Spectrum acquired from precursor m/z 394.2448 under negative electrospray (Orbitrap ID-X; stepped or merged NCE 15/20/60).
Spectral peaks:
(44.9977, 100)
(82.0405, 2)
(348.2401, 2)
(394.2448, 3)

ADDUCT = [M+HCOO]-
FORMULA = C18H31N5O2
PRECURSOR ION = C19H32N5O4-
SMILES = CC1Nc2ccnn2C(C)C1CCC(=O)NCC(C)N1CCOCC1
